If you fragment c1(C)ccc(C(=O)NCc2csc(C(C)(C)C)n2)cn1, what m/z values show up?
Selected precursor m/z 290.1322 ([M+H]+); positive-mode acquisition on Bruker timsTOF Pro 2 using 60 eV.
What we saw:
s (>30%): 92.050 [C6H6N+]. m (5-30%): 98.006 [C4H4NS+], 70.996, 120.045 [C7H6NO+], 65.040. w (<5%): 112.023.
